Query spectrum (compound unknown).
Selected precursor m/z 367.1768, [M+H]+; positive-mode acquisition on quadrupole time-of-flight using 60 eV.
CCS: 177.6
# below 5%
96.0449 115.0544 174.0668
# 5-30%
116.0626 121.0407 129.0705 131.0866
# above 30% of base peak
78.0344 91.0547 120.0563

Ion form [M+H]+; neutral M computed as 367.1768 - 1.0073 = 366.1695.
Note: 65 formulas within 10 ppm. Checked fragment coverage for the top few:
C20H22N4O3 +0.9 ppm, 100%
C13H22N10OS -1.0 ppm, 100%
C17H23FN4O4 -2.2 ppm, 100%
Tied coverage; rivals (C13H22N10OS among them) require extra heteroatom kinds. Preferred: C20H22N4O3, +0.9 ppm, RDBE 12.
Assign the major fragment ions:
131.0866 C10H11+, loss of C10H12N4O3
129.0705 C10H9+, loss of C10H14N4O3
120.0563 C6H6N3+, loss of C14H17NO3
116.0626 C9H8+, loss of C11H15N4O3
115.0544 C9H7+, loss of C11H16N4O3
91.0547 C7H7+, loss of C13H16N4O3; benzyl/tropylium
78.0344 C5H4N+, loss of C15H19N3O3
Explained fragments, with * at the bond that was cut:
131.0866 *C(C)C(*)Cc1ccccc1
129.0705 *C(C)C(*)Cc1ccccc1
91.0547 *Cc1ccccc1
78.0344 *c1ccccn1
Note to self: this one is CC(NC(=O)CCc1nc(-c2ccccn2)no1)C(O)Cc1ccccc1, C20H22N4O3.
